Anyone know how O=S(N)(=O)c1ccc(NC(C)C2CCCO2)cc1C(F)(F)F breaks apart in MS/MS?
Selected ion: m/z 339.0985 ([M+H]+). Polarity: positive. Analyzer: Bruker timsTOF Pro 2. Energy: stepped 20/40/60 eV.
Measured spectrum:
(81.0708, 4) (99.0813, 93) (161.0452, 6) (185.0455, 6) (187.0608, 7) (198.0533, 5) (212.0693, 11) (241.0261, 8) (241.1080, 6) (258.1106, 4) (265.0258, 7) (267.0424, 10) (299.0863, 4) (319.0931, 6) (321.0892, 12) (339.0994, 100)
CCS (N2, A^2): 175.6
